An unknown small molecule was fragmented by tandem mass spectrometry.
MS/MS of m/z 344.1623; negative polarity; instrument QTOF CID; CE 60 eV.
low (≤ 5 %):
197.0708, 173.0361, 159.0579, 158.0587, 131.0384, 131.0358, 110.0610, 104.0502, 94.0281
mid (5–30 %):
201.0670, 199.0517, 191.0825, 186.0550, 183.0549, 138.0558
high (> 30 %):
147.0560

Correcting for [M-H]-, the parent compound comes out at 344.1623 + 1.0073 = 345.1696 Da.
For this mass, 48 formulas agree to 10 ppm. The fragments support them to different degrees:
C15H24FN3O5 -1.2 ppm, 92%
C18H23N3O4 +2.1 ppm, 100%
C16H20FN7O -5.1 ppm, 100%
Candidate C18H23N3O4 preferred (+2.1 ppm, RDBE 9); candidates such as C16H20FN7O achieve the same coverage only with more heteroatom kinds.
Consistent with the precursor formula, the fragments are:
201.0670 C11H9N2O2-, loss of C7H13NO2
199.0517 C11H7N2O2-, loss of C7H15NO2
191.0825 C10H11N2O2-, loss of C8H11NO2
186.0550 C11H8NO2-, loss of C7H14N2O2
183.0549 C11H7N2O-, loss of C7H15NO3
147.0560 C8H7N2O-, loss of C10H15NO3
138.0558 C7H8NO2-, loss of C11H14N2O2
Structural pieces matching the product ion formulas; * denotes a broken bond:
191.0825 *Nc1cccc(NC(=O)OCC)c1C
Hence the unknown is CCOC(=O)Nc1cccc(NC(=O)C2CC(=O)N(C3CC3)C2)c1C, corresponding to C18H23N3O4.
